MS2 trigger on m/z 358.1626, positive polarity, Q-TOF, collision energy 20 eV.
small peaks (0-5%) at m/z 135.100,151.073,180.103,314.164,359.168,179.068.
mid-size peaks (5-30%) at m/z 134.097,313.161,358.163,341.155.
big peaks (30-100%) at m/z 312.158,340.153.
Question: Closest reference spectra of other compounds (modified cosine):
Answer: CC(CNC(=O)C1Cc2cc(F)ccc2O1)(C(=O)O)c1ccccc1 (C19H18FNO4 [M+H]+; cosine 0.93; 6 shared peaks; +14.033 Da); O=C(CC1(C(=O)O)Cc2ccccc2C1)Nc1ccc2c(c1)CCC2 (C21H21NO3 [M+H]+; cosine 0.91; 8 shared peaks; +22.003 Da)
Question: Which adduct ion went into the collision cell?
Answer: [M+H]+
Question: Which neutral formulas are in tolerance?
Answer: C18H22F3NO3 (+0.4 ppm), C16H27N3O2S2 (+2.4 ppm), C21H24FNOS (-2.6 ppm), C11H25F2N7S2 (-7.8 ppm); 60 CHNOPSFCl formulas within 10 ppm
Question: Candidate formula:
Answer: C18H22F3NO3
Question: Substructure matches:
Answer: carboxylic acid, amide, benzene ring, trifluoromethyl
Question: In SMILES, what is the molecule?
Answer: CC(CNC(=O)C1CCCC(C(F)(F)F)C1)(C(=O)O)c1ccccc1
